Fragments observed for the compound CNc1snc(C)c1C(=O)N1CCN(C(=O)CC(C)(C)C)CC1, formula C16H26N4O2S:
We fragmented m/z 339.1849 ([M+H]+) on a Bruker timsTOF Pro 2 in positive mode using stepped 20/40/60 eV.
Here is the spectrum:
- tall, 30-100%: 155.028 [C6H7N2OS+], 339.185 [C16H27N4O2S+]
- medium, 5-30%: 87.092 [C4H11N2+], 114.001, 185.165 [C10H21N2O+]
- short, 0-5%: 86.007, 128.017 [C5H6NOS+], 241.113 [C10H17N4OS+]
CCS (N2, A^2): 178.9
